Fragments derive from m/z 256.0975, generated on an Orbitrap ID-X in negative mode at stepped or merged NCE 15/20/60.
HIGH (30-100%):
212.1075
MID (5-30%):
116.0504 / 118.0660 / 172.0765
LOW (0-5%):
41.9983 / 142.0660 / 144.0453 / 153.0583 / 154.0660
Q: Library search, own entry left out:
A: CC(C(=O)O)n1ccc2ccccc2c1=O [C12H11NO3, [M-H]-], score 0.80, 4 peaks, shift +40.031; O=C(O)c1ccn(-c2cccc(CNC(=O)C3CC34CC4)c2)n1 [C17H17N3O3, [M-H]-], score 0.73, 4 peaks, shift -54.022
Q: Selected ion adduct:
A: [M-H]-
Q: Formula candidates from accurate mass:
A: C13H17F2NS (-0.8 ppm), C15H15NO3 (-1.6 ppm), C10H16ClN5O (+1.7 ppm), C8H15N7OS (-4.3 ppm), C8H12FN7O2 (+4.4 ppm); 11 CHNOPSFCl formulas within 5 ppm
Q: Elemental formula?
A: C15H15NO3
Q: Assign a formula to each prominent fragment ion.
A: 212.1075 C14H14NO-, 172.0765 C11H10NO-, 118.0660 C8H8N-, 116.0504 C8H6N-
Q: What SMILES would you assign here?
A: O=C(O)C1CN(C(=O)C2CC23CC3)c2ccccc21
Q: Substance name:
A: 1-{spiro[2.2]pentane-1-carbonyl}-2,3-dihydro-1H-indole-3-carboxylic acid
